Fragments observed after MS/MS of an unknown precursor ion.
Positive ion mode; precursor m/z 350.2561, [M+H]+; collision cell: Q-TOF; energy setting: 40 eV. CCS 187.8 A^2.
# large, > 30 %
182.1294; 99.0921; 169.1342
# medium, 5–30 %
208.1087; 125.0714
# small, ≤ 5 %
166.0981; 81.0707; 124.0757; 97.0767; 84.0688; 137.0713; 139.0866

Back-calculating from [M+H]+, 350.2561 - 1.0073 yields a neutral mass of 349.2488 Da.
10 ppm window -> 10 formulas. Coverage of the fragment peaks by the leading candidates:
C15H32FN5O3 -0.3 ppm, 95%
C18H31N5O2 +3.0 ppm, 100%
C13H32ClN9 +5.5 ppm, 59%
C13H29F2N9 -7.4 ppm, 92%
Since C18H31N5O2 explains more fragment intensity than any rival, it was chosen (+3.0 ppm, RDBE 6).
Top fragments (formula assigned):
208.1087 C10H14N3O2+, loss of C8H18N2
182.1294 C9H16N3O+, loss of C9H16N2O
169.1342 C9H17N2O+, loss of C9H15N3O
166.0981 C8H12N3O+, loss of C10H20N2O
125.0714 C6H9N2O+, loss of C12H23N3O
99.0921 C5H11N2+, loss of C13H21N3O2
81.0707 C6H9+, loss of C12H23N5O2
Which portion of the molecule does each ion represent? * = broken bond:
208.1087 *C(=O)N1CCN(Cc2cc(C)on2)CC1
182.1294 *N1CCN(Cc2cc(C)on2)CC1
169.1342 *C(=O)NCC1(N(C)C)CCCC1
166.0981 *c1cc(CN2CCN(*)CC2)no1
The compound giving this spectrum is N-{[1-(dimethylamino)cyclopentyl]methyl}-4-[(5-methyl-1,2-oxazol-3-yl)methyl]piperazine-1-carboxamide, C18H31N5O2, SMILES Cc1cc(CN2CCN(C(=O)NCC3(N(C)C)CCCC3)CC2)no1.
